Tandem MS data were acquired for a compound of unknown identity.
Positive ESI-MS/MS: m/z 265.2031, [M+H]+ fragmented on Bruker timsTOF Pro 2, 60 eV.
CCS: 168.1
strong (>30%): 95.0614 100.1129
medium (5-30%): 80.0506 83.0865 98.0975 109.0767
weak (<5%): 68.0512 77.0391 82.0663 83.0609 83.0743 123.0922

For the [M+H]+ case the neutral comes to 265.2031 - 1.0073 = 264.1958 Da.
7 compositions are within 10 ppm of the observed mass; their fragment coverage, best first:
C14H24N4O +3.1 ppm, 100%
C7H21FN10 +8.9 ppm, 41%
C11H25FN4O2 -1.3 ppm, 38%
C12H29N2O2P -3.2 ppm, 36%
C11H28N4OS -9.7 ppm, 36%
Fragment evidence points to C14H24N4O; deviation +3.1 ppm, 5 rings plus double bonds.
Product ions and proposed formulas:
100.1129 C6H14N+, loss of C8H11N3O
98.0975 C6H12N+, loss of C8H13N3O
95.0614 C5H7N2+, loss of C9H18N2O
83.0865 C6H11+, loss of C8H14N4O
80.0506 C5H6N+, loss of C9H19N3O
Substructures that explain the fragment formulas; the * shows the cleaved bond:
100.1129 *N1CCCCC1C
98.0975 *N1CCCCC1C
95.0614 *Cc1cn[nH]c1C
83.0865 *CCCCC(*)C
These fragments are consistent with 2-methyl-N-[3-(5-methyl-1H-pyrazol-4-yl)propyl]piperidine-1-carboxamide, C14H24N4O (Cc1[nH]ncc1CCCNC(=O)N1CCCCC1C).
